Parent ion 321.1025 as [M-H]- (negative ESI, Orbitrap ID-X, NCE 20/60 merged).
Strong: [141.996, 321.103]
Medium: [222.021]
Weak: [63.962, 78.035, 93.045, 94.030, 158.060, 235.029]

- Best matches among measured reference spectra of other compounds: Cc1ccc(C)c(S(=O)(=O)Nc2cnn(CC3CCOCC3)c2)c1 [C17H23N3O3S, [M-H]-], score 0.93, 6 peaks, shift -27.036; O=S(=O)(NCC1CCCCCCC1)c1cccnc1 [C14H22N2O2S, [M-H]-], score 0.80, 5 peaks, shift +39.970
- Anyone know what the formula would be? C14H18N4O3S
- Output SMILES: c1nn(CC2CCCCO2)cc1NS(=O)(=O)c1cccnc1
